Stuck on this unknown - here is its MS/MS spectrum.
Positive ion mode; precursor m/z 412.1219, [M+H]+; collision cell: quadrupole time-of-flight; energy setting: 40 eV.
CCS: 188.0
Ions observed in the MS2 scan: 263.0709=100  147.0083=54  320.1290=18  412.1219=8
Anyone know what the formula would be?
C22H21NO5S
What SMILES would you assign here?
Cc1c(-c2ccccc2)oc2c(C(=O)NCC3CCS(=O)(=O)C3)cccc2c1=O
